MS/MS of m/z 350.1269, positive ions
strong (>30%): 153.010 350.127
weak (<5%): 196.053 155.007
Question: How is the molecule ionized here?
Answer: [M+H]+
Question: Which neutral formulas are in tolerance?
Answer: C17H20ClN3O3 (+0.9 ppm), C9H24ClN5O5S (+2.7 ppm), C9H25Cl2N7OS (-6.3 ppm), C10H16F5N5O3 (+6.6 ppm), C16H17F2N5S (+6.7 ppm); 80 CHNOPSFCl formulas within 10 ppm
Question: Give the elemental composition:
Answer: C17H20ClN3O3
Question: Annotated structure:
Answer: Cc1ccc(C(=O)N2CCOC(c3nnc(C(C)C)o3)C2)c(Cl)c1
Question: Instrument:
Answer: Bruker timsTOF Pro 2
Question: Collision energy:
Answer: 20 eV
Question: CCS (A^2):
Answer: 179.2
